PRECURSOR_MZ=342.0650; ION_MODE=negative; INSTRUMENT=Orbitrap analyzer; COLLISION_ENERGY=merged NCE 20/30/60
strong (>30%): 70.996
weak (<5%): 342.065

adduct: [M-H]-
neutral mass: 343.0715
formula: C13H12F3N5OS
precursor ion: C13H11F3N5OS-
smiles: Cc1nnsc1C(=O)NC1CN(c2cc(C(F)(F)F)ccn2)C1
